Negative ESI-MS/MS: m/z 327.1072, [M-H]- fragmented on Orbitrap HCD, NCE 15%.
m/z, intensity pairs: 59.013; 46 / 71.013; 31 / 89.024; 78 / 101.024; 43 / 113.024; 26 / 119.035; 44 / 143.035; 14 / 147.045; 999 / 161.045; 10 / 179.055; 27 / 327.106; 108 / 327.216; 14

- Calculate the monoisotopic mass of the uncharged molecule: 328.1158
- Which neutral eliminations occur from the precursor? C6H12O6 (a hexose) to 147.045
- What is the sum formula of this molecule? C15H20O8
- SMILES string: O=C(CCOC1OC(CO)C(O)C(O)C1O)c1ccc(O)cc1
